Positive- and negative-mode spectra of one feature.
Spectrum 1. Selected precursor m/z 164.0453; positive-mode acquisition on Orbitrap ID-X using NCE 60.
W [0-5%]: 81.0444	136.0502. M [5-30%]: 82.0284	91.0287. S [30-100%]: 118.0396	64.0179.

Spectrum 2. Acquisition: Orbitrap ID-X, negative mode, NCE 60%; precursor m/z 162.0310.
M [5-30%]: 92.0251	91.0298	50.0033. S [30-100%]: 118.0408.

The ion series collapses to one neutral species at 163.0380 from 164.0453 as [M+H]+; 163.0383 from 162.0310 as [M-H]-.
Q: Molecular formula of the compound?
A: C7H5N3O2
Q: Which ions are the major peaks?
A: from the [M+H]+ precursor, 118.0396 C6H4N3+
Q: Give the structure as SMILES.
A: O=C(O)c1ncnc2[nH]ccc12
Q: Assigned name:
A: 7H-PYRROLO[2,3-D]PYRIMIDINE-4-CARBOXYLIC ACID
